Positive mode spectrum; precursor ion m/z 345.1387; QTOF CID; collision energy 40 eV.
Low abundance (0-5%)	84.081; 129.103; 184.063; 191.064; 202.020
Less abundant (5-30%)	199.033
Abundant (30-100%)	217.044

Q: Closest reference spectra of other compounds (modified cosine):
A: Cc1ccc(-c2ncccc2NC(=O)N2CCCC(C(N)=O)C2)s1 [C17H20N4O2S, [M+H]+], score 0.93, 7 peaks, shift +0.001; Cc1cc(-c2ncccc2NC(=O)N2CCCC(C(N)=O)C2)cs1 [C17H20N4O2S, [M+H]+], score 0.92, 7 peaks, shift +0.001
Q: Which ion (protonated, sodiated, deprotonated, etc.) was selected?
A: [M+H]+
Q: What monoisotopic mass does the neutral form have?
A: 344.1307
Q: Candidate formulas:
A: C11H19F3N4O5 (+1.9 ppm), C17H20N4O2S (+2.1 ppm), C22H17FN2O (-3.1 ppm), C19H18F2N2O2 (-6.4 ppm), C13H24Cl2F2N4 (-9.3 ppm); 74 CHNOPSFCl formulas within 10 ppm
Q: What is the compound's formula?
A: C17H20N4O2S
Q: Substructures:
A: lactam, urea, pyridine, thiophene
Q: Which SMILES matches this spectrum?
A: Cc1cc(-c2ncccc2NC(=O)NC2C(=O)NCCC2C)cs1
